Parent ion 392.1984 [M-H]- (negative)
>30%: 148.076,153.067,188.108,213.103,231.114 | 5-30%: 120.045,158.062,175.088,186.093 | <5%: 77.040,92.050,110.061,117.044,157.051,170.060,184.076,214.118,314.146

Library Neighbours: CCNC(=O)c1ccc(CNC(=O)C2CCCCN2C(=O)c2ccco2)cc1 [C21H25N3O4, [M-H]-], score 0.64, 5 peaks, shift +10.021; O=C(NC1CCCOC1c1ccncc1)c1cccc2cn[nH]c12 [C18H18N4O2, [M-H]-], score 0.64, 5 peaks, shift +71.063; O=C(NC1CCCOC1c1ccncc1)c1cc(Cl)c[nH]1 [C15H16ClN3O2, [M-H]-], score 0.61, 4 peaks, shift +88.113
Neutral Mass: 393.2052
Formula: C23H27N3O3
Smiles: CCNC(=O)c1ccc(CNC(=O)C2CCCCN2C(=O)c2ccccc2)cc1
Instrument: Bruker timsTOF Pro 2
Collision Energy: 40 eV
Ccs: 196.0
